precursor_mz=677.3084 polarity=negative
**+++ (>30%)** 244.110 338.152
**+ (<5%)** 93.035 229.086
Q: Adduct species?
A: [2M-H]-
Q: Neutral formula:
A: C19H21N3O3
Q: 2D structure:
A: CC(COc1ccccc1)NC(=O)c1ccc2c(c1)NC(=O)CN2C
Q: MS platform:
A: Bruker timsTOF Pro 2
Q: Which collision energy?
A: stepped 20/40/60 eV
Q: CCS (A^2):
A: 274.0
